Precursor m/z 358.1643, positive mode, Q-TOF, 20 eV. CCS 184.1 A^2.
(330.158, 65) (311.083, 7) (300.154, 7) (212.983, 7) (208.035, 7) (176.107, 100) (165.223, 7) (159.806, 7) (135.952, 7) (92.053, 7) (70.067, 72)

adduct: [M+Na]+
candidate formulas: C19H21N5O (+1.4 ppm), C16H22FN5O2 (-2.0 ppm), C19H29NS2 (+2.8 ppm), C11H25N7O3S (+3.3 ppm), C17H31Cl2NO (-9.5 ppm); 29 CHNOPSFCl formulas within 10 ppm
formula: C19H21N5O
precursor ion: C19H21N5NaO+
fragments: 208.035 C9H5N4NaO+; 176.107 C11H14NO+; 70.067 C4H8N+
smiles: Cc1ccc(-n2nnnc2N2CCCOC(c3ccccc3)C2)cc1
name: 4-[1-(4-methylphenyl)-1H-1,2,3,4-tetrazol-5-yl]-2-phenyl-1,4-oxazepane
